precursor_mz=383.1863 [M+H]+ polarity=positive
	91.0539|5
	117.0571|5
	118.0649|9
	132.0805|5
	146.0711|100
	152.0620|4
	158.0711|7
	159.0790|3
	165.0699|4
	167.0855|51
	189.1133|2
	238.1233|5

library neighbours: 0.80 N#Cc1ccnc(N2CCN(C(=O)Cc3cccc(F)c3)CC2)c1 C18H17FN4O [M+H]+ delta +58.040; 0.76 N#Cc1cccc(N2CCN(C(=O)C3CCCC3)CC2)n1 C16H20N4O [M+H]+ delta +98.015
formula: C24H22N4O
precursor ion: C24H23N4O+
rdbe: 16
smiles: O=C(NCCn1cc(-c2cccnc2)cn1)C(c1ccccc1)c1ccccc1
name: 2,2-diphenyl-N-{2-[4-(pyridin-3-yl)-1H-pyrazol-1-yl]ethyl}acetamide
instrument: Orbitrap ID-X
collision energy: 60% (normalized)
